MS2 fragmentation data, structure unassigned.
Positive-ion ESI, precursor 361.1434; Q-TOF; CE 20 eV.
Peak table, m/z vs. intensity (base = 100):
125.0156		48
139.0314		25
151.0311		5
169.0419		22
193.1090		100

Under [M+H]+, neutral M equals 361.1434 - 1.0073 = 360.1361 Da.
Formula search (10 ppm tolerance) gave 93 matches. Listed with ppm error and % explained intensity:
C11H21ClN10S +0.4 ppm, 100%
C13H18F2N6O4 +1.0 ppm, 100%
C18H21ClN4O2 +2.3 ppm, 100%
Both C18H21ClN4O2 and C11H21ClN10S account for the product ions equally. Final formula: C18H21ClN4O2 (+2.3 ppm, RDBE 10).
How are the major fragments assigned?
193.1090 C9H13N4O+, loss of C9H9ClO
169.0419 C9H10ClO+, loss of C9H12N4O
151.0311 C9H8Cl+, loss of C9H14N4O2
139.0314 C8H8Cl+, loss of C10H14N4O2
125.0156 C7H6Cl+, loss of C11H16N4O2; chlorobenzyl
Final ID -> Cc1c(-c2cc(CNC(CCO)c3ccc(Cl)cc3)on2)cnn1C | C18H21ClN4O2
